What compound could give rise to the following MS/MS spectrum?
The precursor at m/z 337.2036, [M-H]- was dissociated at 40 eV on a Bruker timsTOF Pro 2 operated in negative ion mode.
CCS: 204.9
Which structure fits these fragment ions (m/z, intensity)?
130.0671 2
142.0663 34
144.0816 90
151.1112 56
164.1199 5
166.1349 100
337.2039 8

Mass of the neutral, [M-H]- basis: 337.2036 + 1.0073 = 338.2109 Da
Accurate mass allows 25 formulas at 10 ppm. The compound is C20H26N4O (+0.6 ppm, 10 rings plus double bonds).
Consistent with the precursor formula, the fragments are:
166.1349 C9H16N3-, loss of C11H9NO
164.1199 C9H14N3-, loss of C11H11NO
144.0816 C10H10N-, loss of C10H15N3O
142.0663 C10H8N-, loss of C10H17N3O
Proposed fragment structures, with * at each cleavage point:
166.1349 *Nc1cc(CCC(C)C)nn1C
164.1199 *Nc1cc(CCC(C)C)nn1C
144.0816 *Cc1c[nH]c2c(C)cccc12
142.0663 *Cc1c[nH]c2c(C)cccc12
It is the C20H26N4O compound drawn as Cc1cccc2c(CC(=O)Nc3cc(CCC(C)C)nn3C)c[nH]c12.
Positional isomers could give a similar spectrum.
